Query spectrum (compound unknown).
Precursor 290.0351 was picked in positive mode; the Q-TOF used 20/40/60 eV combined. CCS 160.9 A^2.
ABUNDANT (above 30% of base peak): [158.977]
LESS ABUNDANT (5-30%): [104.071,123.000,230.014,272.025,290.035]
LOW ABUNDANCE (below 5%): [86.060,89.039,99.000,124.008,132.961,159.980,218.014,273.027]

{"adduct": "[M+H]+", "formula": "C12H13Cl2NO3", "smiles": "CN(CCC(=O)O)C(=O)Cc1ccc(Cl)cc1Cl"}
